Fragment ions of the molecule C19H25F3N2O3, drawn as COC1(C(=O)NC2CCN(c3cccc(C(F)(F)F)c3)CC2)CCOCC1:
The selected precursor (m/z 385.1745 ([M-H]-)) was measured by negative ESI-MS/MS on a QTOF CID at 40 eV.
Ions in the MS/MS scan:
strong, > 30 %:
152.1080 [C9H14NO-],323.1375 [C17H18F3N2O-],325.1541 [C17H20F3N2O-],385.1746 [C19H24F3N2O3-]
medium, 5–30 %:
83.0495 [C5H7O-],124.0767 [C7H10NO-],160.0382 [C7H5F3N-],213.0647 [C10H8F3N2-],324.1090 [C16H15F3N2O2-],353.1492 [C18H20F3N2O2-]
weak, ≤ 5 %:
96.0090 [C4H2NO2-],97.0661 [C6H9O-]
CCS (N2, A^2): 193.6
